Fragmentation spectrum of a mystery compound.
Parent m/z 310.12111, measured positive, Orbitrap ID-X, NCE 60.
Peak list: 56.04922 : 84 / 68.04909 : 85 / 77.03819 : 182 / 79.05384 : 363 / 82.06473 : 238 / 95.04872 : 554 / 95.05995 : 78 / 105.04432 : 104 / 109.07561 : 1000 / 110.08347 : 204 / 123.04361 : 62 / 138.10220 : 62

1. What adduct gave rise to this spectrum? [M+H]+
2. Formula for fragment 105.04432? C6H5N2+
3. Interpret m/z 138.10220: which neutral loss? C7H8O3S
4. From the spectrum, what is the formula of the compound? C14H19N3O3S
5. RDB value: 7
6. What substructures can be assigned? methoxy, sulfonamide, benzene ring, pyrazole
7. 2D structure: COc1ccccc1S(=O)(=O)N(C)Cc1cnn(C)c1C
